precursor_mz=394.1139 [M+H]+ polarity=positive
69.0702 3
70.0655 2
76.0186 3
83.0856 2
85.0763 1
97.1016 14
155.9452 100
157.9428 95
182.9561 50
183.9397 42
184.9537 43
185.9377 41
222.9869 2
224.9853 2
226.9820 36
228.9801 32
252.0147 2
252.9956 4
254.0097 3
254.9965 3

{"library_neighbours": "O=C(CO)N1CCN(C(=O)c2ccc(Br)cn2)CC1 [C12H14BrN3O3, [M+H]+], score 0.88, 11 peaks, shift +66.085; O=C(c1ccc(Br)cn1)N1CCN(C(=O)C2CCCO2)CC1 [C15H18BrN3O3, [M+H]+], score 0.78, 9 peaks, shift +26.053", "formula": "C18H24BrN3O2", "fragments": "183.9397 C6H3BrNO+, 182.9561 C6H4BrN2+, 155.9452 C5H3BrN+", "rdbe": "8", "smiles": "C1(CC(=O)N2CCN(C(=O)c3ccc(Br)cn3)CC2)CCCCC1", "name": "1-[4-(5-bromopyridine-2-carbonyl)piperazin-1-yl]-2-cyclohexylethan-1-one", "instrument": "Bruker timsTOF Pro 2", "collision_energy": "60 eV", "ccs": "186.2"}
